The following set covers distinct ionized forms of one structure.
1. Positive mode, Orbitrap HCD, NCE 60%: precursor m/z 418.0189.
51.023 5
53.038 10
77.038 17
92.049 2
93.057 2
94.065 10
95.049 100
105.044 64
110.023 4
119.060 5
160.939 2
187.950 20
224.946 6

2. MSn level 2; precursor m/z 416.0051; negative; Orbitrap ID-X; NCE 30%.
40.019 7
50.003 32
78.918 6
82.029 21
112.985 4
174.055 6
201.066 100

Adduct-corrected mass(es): 417.0116 from 418.0189 as [M+H]+; 417.0124 from 416.0051 as [M-H]-.
FORMULA	C18H13BrFN3O3
FRAGMENTS	from the [M-H]- precursor, 201.066 C11H9N2O2-
SMILES	COc1cc(=O)n(-c2ccccc2)nc1C(=O)Nc1ccc(Br)cc1F
NAME	N-(4-bromo-2-fluorophenyl)-4-methoxy-6-oxo-1-phenyl-1,6-dihydropyridazine-3-carboxamide
